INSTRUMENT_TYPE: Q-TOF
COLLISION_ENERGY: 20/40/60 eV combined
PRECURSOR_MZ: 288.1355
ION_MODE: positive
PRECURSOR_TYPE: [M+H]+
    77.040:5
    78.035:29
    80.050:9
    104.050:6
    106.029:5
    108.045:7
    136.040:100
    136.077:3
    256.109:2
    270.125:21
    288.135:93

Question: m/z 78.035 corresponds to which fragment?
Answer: C5H4N+
Question: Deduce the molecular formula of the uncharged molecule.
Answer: C15H17N3O3
Question: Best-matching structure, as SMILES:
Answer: COCCc1ccnc(NC(=O)c2cccnc2OC)c1
